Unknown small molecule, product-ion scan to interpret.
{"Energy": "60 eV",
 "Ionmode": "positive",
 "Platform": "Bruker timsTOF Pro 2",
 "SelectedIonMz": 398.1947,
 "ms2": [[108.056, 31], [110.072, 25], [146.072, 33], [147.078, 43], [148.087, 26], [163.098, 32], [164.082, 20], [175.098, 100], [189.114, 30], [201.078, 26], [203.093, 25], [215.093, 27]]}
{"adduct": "[M+H]+", "formula": "C19H23N7O3", "rdbe": "12", "groups": "ester; lactam; pyridine; piperazine; pyrazole", "smiles": "CCOC(=O)c1cnc2c(c(C)nn2C)c1N1CCN(c2cnn(C)c2)C(=O)C1"}
